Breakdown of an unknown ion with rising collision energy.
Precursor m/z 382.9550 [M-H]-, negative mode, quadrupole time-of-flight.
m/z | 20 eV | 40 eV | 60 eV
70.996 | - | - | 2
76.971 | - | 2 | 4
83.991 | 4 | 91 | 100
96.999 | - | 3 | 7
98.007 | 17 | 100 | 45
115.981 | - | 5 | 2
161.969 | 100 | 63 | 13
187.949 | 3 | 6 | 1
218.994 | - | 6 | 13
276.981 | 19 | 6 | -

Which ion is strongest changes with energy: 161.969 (C4H4NO2S2-) at the low end, 83.991 (C3H2NS-) at the high end.
fragments: 161.969 C4H4NO2S2-, 83.991 C3H2NS-
formula: C12H8ClF3N2O3S2
smiles: O=C(CS(=O)(=O)c1nccs1)Nc1c(Cl)cccc1C(F)(F)F
